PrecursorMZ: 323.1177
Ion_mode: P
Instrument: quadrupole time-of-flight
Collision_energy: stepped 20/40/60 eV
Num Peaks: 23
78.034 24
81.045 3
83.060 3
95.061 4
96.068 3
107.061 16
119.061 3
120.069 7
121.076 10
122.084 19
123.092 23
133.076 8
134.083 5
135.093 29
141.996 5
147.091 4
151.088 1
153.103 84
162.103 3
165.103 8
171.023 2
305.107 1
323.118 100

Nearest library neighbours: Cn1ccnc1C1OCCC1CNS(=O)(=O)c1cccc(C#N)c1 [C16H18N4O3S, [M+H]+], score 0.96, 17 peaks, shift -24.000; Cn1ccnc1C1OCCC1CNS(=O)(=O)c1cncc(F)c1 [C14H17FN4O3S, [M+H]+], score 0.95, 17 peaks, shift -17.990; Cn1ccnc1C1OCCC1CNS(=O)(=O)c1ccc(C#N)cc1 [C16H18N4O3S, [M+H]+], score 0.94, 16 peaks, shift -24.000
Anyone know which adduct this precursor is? [M+H]+
Formulas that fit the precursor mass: C14H18N4O3S (+1.4 ppm), C7H21ClFN6O3P (+5.9 ppm), C10H18N4O8 (-6.3 ppm), C10H20ClN6O2P (+9.4 ppm); 61 CHNOPSFCl formulas within 10 ppm
What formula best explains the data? C14H18N4O3S
Best-matching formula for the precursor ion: C14H19N4O3S+
Q: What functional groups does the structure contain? sulfonamide; pyridine; imidazole
Q: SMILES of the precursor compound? c1cncc(S(=O)(=O)NCC2CCOC2c2nccn2C)c1
